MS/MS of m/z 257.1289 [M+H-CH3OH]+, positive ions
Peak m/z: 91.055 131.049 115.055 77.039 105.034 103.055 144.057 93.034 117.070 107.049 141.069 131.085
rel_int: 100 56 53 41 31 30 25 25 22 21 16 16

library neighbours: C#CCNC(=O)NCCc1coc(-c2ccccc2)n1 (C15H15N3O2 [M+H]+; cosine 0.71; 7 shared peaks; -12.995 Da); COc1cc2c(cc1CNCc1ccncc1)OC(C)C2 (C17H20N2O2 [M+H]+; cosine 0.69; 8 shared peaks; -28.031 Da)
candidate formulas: C7H22FN6O3P (+1.2 ppm), C16H20N2O3 (+1.5 ppm), C10H21N6O2P (+5.1 ppm), C14H17FN6 (-7.1 ppm); 19 CHNOPSFCl formulas within 10 ppm
formula: C16H20N2O3
fragments: 131.049 C9H7O+; 115.055 C9H7+; 105.034 C7H5O+; 91.055 C7H7+; 77.039 C6H5+
name: 2-[3-(2-cyclopentyl-2-methoxyethoxy)phenyl]-1,3,4-oxadiazole
smiles: c1(-c2nnco2)cccc(OCC(OC)C2CCCC2)c1
instrument: Bruker timsTOF Pro 2
collision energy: 60 eV
ccs: 173.3
